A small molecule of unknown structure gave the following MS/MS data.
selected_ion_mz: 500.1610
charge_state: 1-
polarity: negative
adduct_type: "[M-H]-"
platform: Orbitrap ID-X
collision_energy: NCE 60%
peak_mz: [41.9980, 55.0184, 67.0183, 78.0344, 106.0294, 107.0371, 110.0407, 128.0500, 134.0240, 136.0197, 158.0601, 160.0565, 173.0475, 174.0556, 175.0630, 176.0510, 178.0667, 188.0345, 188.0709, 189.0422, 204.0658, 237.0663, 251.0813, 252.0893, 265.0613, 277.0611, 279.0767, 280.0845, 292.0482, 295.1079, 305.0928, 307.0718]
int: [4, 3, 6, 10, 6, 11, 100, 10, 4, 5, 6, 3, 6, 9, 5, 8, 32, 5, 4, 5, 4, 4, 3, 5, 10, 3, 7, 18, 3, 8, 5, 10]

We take [M-H]-, so the intact neutral weighs 500.1610 + 1.0073 = 501.1683 Da.
At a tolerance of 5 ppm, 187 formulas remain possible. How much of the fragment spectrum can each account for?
C22H33FN3O3PS2 -0.4 ppm, 100%
C18H25ClF5N7O2 +0.9 ppm, 99%
C17H25F5N7O3P +1.2 ppm, 99%
C28H24FN3O5 -3.4 ppm, 100%
Parsimony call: C28H24FN3O5 (-3.4 ppm, RDBE 18) beats C22H33FN3O3PS2, which covers the fragments equally but needs more heteroatom kinds.
The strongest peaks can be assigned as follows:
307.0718 C17H11N2O4-, loss of C11H12FNO
280.0845 C16H12N2O3-, loss of C12H11FNO2
265.0613 C15H9N2O3-, loss of C13H14FNO2
128.0500 C9H6N-, loss of C19H17FN2O5
110.0407 C6H5FN-, loss of C22H18N2O5
107.0371 C6H5NO-, loss of C22H18FN2O4
78.0344 C5H4N-, loss of C23H19FN2O5
What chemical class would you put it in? Organooxygen compounds / Ethers
Thus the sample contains Cabozantinib (C28H24FN3O5), drawn as COc1cc2nccc(Oc3ccc(NC(=O)C4(C(=O)Nc5ccc(F)cc5)CC4)cc3)c2cc1OC.
